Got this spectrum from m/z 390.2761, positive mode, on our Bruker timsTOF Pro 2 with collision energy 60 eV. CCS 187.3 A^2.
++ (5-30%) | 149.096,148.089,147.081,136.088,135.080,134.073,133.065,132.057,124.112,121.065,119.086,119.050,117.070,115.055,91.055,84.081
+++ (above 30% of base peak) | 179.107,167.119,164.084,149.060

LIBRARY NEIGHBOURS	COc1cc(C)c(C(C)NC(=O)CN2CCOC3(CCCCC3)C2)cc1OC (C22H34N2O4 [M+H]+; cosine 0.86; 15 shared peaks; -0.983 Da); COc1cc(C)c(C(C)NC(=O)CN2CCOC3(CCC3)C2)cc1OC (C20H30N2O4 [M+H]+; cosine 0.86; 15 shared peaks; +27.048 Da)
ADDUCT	[M+H]+
NEUTRAL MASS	389.2678
FORMULA	C22H35N3O3
DIAGNOSTIC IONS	91.055 = benzyl/tropylium
SMILES	c1(C(C)NC(=O)N2CCC(N3CCCCC3)CC2)ccc(OC)c(OC)c1C
NAME	N-[1-(3,4-dimethoxy-2-methylphenyl)ethyl]-[1,4'-bipiperidine]-1'-carboxamide
